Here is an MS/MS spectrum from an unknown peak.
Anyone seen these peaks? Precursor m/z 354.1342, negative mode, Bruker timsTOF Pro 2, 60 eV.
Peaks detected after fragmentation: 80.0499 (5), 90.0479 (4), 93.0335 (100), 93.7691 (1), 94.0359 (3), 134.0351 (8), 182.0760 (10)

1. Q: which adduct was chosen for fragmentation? [M-H]-
2. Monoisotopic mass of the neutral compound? 355.1420
3. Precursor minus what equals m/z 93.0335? C14H15NO4
4. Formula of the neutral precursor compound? C20H21NO5
5. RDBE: 11
6. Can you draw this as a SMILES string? O=C(O)CC1CN(C(=O)c2ccc(COc3ccccc3)cc2)CCO1
